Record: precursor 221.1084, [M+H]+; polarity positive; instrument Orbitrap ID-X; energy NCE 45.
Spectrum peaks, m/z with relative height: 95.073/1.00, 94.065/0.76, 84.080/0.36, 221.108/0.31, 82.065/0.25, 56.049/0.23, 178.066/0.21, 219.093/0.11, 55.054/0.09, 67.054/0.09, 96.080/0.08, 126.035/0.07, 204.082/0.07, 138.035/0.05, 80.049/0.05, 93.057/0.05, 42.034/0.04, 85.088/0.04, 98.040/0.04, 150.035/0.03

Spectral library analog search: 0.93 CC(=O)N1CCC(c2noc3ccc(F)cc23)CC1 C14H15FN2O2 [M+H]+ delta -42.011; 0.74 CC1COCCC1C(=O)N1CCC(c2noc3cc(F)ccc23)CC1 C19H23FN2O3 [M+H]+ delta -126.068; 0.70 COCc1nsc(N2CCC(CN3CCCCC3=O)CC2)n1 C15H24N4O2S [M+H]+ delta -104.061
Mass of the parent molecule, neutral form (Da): 220.1012
State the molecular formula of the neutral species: C12H13FN2O
Which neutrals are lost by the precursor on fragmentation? H3N (ammonia) to 204.082
Peaks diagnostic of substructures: 84.080 = tetrahydropyridinium (piperidine type)
Structural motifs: secondary amine, benzene ring, piperidine, aryl fluoride
Structure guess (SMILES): c1cc2c(C3CCNCC3)noc2cc1F
